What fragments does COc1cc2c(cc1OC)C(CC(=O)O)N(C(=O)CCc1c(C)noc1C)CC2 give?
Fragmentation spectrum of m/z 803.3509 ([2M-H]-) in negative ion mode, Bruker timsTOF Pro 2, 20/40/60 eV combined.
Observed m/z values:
401.1724:100[C21H25N2O6-] 357.1835:21[C20H25N2O4-] 250.1091:32[C13H16NO4-] 177.0920:2[C11H13O2-]
CCS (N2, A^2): 272.8
